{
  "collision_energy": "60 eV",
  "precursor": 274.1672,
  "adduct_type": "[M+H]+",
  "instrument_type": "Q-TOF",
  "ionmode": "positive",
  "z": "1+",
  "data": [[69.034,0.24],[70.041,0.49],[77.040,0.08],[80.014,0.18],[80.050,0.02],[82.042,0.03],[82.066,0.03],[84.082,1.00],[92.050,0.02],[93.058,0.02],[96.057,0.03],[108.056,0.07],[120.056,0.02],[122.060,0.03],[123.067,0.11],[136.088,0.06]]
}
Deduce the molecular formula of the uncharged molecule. C14H19N5O. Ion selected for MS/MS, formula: C14H20N5O+. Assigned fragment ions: 84.082 C5H10N+; 80.014 C4H2NO+; 70.041 C2H4N3+. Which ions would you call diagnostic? 84.082 = tetrahydropyridinium (piperidine type). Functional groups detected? tertiary amine, piperidine. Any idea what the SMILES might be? c1nc(C2CCCCN2Cc2cnoc2C2CC2)n[nH]1.
